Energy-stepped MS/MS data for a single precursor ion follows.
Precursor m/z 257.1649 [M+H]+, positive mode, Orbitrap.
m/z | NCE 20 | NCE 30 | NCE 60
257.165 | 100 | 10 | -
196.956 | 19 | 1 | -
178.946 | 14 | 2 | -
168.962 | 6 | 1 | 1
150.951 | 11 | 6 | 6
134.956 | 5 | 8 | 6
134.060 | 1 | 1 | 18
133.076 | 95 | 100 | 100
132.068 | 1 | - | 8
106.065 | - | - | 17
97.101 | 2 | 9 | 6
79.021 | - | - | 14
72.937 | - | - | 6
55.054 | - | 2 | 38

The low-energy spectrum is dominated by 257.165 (C16H21N2O+), the high-energy spectrum by 133.076 (C8H9N2+).
MS2 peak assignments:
133.076 C8H9N2+, 106.065 C7H8N+, 55.054 C4H7+
Neutral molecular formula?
C16H20N2O
Propose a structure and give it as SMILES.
O=C(CC1CCCCC1)Nc1cccc2[nH]ccc12
